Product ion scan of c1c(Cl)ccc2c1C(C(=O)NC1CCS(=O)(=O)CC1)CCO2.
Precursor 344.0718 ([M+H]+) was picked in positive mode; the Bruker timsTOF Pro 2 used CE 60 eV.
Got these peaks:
+++ (> 30 %): 103.055,132.058,139.032. ++ (5–30 %): 77.040,131.050,167.027. + (≤ 5 %): 102.047.
Ion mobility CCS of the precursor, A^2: 177.6
